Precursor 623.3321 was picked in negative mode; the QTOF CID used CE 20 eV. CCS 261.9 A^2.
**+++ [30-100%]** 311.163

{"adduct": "[2M-H]-", "formula": "C16H20N6O"}
